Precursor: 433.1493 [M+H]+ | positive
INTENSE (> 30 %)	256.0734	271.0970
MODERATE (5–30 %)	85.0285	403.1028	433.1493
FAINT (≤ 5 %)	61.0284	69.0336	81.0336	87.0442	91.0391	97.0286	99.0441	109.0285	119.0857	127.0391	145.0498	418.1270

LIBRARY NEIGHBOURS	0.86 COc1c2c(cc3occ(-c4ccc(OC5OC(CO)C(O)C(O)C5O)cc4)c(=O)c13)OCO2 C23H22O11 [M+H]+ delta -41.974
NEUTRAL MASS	432.1420
CANDIDATE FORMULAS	C22H24O9 (0.0 ppm), C18H35Cl2O3PS (-0.3 ppm), C23H25FO5S (+3.1 ppm); 116 CHNOPSFCl formulas within 5 ppm
FORMULA	C22H24O9
FRAGMENTS	403.1028 C20H19O9+; 271.0970 C16H15O4+; 256.0734 C15H12O4+; 127.0391 C6H7O3+; 85.0285 C4H5O2+
NEUTRAL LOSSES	C6H10O5 (an anhydrohexose) to 271.0970
RDBE	11
CLASS	Anthracenes
SMILES	COc1c(O)ccc2c1C(=O)c1c(O)cc(C)cc1C2C1OC(CO)C(O)C(O)C1O
NAME	Homonataloin B
REPORTED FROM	Aloe jacksonii, Aloe speciosa, Aloe kedongensis, Aloe elgonica and others
INSTRUMENT	Orbitrap ID-X
COLLISION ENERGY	NCE 30
